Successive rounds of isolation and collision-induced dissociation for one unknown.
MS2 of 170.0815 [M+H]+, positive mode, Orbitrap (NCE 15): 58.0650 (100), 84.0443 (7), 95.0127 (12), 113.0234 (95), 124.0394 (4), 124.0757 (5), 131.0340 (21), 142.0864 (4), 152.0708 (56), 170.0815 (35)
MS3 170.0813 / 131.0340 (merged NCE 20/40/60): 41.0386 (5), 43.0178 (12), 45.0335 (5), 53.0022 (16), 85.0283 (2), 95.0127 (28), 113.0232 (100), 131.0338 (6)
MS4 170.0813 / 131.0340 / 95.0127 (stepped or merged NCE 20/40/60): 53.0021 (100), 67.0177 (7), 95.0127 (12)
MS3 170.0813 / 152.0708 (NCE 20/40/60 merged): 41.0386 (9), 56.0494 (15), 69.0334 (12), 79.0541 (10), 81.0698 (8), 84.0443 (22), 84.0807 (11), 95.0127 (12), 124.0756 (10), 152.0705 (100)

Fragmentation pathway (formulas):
C8H12NO3+, minus H2O gives C8H10NO2+
1. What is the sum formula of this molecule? C8H11NO3
2. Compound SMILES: O=C(O)C1(C(=O)NC2CC2)CC1
3. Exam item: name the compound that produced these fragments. 1-(cyclopropylcarbamoyl)cyclopropane-1-carboxylic acid
